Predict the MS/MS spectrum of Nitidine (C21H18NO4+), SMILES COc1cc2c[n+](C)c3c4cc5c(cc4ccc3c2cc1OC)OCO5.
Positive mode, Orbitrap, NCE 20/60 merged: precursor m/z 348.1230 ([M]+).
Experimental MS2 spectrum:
232.0763 = 5 | 246.0918 = 5 | 274.0871 = 6 "C18H12NO2+" | 275.0948 = 14 "C18H13NO2+" | 287.0951 = 5 "C19H13NO2+" | 290.0821 = 20 "C18H12NO3+" | 304.0976 = 35 "C19H14NO3+" | 318.0769 = 8 "C19H12NO4+" | 332.0924 = 41 "C20H14NO4+" | 348.1228 = 100 "C21H18NO4+"
